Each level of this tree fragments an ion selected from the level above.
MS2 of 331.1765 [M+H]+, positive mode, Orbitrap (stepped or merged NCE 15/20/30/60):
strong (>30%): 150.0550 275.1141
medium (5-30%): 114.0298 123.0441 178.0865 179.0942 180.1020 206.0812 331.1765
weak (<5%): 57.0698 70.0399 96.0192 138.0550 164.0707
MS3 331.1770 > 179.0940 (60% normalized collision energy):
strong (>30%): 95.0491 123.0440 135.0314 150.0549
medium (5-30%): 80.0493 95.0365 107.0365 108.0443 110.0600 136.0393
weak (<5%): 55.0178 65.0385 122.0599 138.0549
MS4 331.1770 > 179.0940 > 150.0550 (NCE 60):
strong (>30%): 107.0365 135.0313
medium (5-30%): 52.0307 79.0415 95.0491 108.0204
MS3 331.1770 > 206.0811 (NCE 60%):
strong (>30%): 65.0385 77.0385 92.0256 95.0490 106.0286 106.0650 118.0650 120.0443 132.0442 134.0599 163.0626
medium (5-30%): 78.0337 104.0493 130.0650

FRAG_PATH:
C17H23N4O3+ -(C7H10N3O)-> C10H13NO2+ -(C2H5)-> C8H8NO2+
C17H23N4O3+ -(C6H11N3)-> C11H12NO3+
Based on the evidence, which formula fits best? C17H22N4O3. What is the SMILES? COc1ccc2c(c1)N(C(=O)c1ncn(C(C)(C)C)n1)CC(C)O2. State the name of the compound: 4-(1-tert-butyl-1H-1,2,4-triazole-3-carbonyl)-6-methoxy-2-methyl-3,4-dihydro-2H-1,4-benzoxazine.
